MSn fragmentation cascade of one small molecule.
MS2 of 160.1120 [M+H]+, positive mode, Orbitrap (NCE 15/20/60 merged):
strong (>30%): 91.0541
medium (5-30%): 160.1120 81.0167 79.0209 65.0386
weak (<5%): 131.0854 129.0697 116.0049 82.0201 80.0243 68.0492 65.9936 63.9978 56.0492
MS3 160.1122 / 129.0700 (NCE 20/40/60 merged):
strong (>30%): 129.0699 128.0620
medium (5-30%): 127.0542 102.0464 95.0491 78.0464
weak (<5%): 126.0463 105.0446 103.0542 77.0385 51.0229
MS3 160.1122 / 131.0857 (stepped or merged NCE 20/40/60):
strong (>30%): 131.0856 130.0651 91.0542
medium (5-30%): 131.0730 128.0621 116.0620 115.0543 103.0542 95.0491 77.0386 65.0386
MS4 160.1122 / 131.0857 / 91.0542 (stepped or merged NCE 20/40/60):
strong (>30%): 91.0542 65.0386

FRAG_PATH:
C11H14N+, minus CH5N gives C10H9+
C11H14N+, minus CH3N gives C10H11+, minus C3H4 gives C7H7+
{"formula": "C11H13N", "class": "Benzenoids > Benzene and substituted derivatives > Phenylmethylamines", "name": "pargyline", "smiles": "C#CCN(C)Cc1ccccc1"}
